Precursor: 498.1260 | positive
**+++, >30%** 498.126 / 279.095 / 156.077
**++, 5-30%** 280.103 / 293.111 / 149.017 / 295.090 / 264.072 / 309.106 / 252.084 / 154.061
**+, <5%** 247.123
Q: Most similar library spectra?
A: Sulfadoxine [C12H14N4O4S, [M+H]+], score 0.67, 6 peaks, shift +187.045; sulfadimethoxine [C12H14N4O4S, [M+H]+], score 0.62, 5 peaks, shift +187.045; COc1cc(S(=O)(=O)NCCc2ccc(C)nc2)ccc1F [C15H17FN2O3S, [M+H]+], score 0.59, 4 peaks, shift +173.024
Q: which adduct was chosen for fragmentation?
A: [M+H]+
Q: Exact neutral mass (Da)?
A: 497.1191
Q: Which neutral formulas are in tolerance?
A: C23H23N5O4S2 (-0.9 ppm), C16H28N5O7PS2 (+3.9 ppm), C10H26Cl2F4N9O3P (-4.5 ppm); 214 CHNOPSFCl formulas within 5 ppm
Q: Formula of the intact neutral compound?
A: C23H23N5O4S2
Q: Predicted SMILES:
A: CCc1ccc(-c2csc(Nc3ccc(S(=O)(=O)Nc4cc(OC)nc(OC)n4)cc3)n2)cc1
Q: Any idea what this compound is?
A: N-(2,6-dimethoxypyrimidin-4-yl)-4-{[4-(4-ethylphenyl)-1,3-thiazol-2-yl]amino}benzenesulfonamide
Q: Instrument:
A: Orbitrap ID-X
Q: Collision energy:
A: NCE 20/45/60 merged
